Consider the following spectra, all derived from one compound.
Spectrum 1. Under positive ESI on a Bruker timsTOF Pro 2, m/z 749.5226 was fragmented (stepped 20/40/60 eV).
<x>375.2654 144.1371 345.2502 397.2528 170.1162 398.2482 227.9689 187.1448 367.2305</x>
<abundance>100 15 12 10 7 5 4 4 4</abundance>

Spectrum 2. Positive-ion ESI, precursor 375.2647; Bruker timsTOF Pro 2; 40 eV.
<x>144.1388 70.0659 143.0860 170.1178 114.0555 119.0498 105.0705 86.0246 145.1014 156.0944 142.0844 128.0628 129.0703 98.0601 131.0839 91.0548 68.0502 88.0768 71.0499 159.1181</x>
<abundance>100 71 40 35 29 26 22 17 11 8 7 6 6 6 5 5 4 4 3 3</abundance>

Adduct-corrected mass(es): 374.2577 from 749.5226 as [2M+H]+, 374.2574 from 375.2647 as [M+H]+.
1. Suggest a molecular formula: C22H34N2O3
2. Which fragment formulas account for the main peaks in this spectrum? from the [2M+H]+ precursor, 375.2654 C22H35N2O3+, 187.1448 C9H19N2O2+, 170.1162 C9H16NO2+, 144.1371 C8H18NO+
3. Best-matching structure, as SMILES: C(NC(=O)N1CCC(OCC(C)C)C1)C1(c2ccccc2C)CCOCC1
